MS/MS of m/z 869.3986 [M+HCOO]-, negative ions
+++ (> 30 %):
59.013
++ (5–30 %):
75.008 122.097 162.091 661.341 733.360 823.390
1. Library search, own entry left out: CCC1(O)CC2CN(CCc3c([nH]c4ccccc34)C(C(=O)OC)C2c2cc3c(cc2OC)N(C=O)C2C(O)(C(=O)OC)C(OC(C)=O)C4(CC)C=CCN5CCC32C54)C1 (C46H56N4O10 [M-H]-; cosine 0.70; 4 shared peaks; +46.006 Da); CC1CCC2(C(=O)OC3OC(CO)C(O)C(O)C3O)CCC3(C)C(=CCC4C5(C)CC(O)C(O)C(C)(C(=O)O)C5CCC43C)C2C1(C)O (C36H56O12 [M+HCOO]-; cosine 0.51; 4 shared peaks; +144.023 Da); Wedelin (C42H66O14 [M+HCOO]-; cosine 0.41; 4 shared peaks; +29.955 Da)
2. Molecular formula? C46H56N4O10
3. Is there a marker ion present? 59.013 = acetate or sugar cross-ring ion
4. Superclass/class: Alkaloids and derivatives / Vinca alkaloids
5. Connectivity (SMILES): C1C2CN(CCc3c([nH]c4ccccc34)C1(C(=O)OC)c1cc3c(cc1OC)N(C=O)C1C(O)(C(=O)OC)C(OC(C)=O)C4(CC)C=CCN5CCC31C54)CC(O)(CC)C2
6. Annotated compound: vincristine
7. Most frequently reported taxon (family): Apocynaceae
8. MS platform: Orbitrap ID-X
9. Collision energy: stepped or merged NCE 15/20/60
